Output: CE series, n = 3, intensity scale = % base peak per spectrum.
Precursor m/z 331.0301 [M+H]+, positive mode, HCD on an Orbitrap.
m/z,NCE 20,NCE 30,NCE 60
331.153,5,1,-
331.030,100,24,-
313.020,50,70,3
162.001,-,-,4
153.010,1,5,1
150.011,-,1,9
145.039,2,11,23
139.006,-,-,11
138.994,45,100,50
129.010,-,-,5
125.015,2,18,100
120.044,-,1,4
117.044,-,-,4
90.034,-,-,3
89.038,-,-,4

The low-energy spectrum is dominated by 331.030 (C16H12ClN2O2S+), the high-energy spectrum by 125.015 (C7H6Cl+).
FRAGMENTS: 313.020 C16H10ClN2OS+; 145.039 C8H5N2O+; 138.994 C7H4ClO+; 125.015 C7H6Cl+
FORMULA: C16H11ClN2O2S
SMILES: O=C(CSc1nc(=O)c2ccccc2[nH]1)c1ccc(Cl)cc1
